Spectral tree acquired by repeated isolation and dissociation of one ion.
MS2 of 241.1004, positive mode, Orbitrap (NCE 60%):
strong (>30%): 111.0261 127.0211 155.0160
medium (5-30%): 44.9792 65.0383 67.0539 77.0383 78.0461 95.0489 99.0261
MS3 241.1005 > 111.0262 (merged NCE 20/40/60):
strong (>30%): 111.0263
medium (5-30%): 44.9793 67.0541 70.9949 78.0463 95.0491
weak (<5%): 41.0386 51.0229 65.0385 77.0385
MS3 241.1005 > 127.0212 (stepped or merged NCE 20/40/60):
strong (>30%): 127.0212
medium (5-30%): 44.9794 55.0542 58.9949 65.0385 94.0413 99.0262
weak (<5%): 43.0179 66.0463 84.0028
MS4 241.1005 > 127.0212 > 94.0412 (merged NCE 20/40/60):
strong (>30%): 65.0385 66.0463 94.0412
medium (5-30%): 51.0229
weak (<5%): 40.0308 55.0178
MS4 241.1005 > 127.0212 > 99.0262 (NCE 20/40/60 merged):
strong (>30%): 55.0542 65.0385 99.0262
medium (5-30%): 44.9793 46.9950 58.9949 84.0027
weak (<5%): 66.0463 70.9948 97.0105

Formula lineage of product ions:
C11H17N2O2S+ -(C5H10N2O2)-> C6H7S+
C11H17N2O2S+ -(C5H10N2O)-> C6H7OS+ -(HS)-> C6H6O+
C11H17N2O2S+ -(C5H10N2O)-> C6H7OS+ -(CO)-> C5H7S+
Selected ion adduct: [M+H]+
Formula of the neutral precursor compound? C11H16N2O2S
Annotation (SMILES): Cc1cc(C(=O)O)sc1CN1CCNCC1
